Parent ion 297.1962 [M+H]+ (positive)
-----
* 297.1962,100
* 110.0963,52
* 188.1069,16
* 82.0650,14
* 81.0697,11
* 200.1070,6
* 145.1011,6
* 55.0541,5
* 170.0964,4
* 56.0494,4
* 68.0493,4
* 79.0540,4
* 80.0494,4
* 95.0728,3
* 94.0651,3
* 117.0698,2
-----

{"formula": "C19H24N2O", "fragments": "188.1069 C12H14NO+; 110.0963 C7H12N+; 82.0650 C5H8N+", "class": "Isoquinolines and derivatives / Isoquinolones and derivatives", "smiles": "O=C1c2cccc3c2C(CCC3)CN1C1CN2CCC1CC2", "name": "Palonosetron", "instrument": "Orbitrap ID-X, MSn scans merged into one pseudo-MS2", "collision_energy": "NCE 20/40/45/60 merged"}
